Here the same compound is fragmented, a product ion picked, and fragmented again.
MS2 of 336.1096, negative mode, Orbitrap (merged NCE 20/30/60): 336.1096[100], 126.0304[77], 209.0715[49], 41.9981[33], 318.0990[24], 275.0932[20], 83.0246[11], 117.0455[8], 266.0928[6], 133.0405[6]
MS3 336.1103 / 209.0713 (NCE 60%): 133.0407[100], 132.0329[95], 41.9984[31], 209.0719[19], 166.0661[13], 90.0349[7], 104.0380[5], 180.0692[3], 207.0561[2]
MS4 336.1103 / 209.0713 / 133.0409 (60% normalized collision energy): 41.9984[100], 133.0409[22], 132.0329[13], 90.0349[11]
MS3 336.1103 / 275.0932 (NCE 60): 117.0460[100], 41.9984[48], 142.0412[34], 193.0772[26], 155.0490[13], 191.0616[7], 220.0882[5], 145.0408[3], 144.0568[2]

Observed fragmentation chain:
C17H14N5O3-, minus C4H5N3O2 gives C13H9N2O-, minus C6H4 gives C7H5N2O-
C17H14N5O3-, minus CH3NO2 gives C16H11N4O-
adduct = [M-H]-
formula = C17H15N5O3
smiles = Nc1c(C(=O)Nc2ccccc2Nc2ccccc2)[nH]c(=O)[nH]c1=O
name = 5-amino-2,6-dioxo-N-[2-(phenylamino)phenyl]-1,2,3,6-tetrahydropyrimidine-4-carboxamide
